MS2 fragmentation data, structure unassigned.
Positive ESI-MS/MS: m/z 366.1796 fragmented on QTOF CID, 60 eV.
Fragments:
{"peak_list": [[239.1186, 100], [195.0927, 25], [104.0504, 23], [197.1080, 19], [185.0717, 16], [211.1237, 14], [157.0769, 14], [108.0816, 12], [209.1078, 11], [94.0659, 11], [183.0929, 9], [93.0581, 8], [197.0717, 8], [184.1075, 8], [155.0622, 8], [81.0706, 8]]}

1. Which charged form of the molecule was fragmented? [M+H]+
2. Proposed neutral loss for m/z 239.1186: C4H8F3N
3. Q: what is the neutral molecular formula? C19H22F3N3O
4. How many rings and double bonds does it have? 9
5. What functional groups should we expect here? amide; benzene ring; imidazole; trifluoromethyl
6. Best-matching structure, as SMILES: CCN(CC(F)(F)F)C(=O)c1nc(-c2ccccc2)n2c1CCCCC2
